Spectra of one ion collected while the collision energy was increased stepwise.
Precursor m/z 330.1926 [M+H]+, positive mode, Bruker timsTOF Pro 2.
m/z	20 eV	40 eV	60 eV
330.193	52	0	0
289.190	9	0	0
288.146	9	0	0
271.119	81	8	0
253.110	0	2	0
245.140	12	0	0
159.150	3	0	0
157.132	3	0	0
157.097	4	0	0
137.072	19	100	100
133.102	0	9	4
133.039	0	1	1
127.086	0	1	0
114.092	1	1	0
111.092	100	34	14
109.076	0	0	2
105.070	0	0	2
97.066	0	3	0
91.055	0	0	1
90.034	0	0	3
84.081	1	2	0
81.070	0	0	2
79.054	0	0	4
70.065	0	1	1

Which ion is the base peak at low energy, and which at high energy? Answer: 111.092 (C6H11N2+) and 137.072 (C7H9N2O+), respectively.
1. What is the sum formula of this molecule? C17H23N5O2
2. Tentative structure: n1c(C)c(C(=O)Nc2cccc(NC(=O)NC(C)C)c2)c(C)n1C
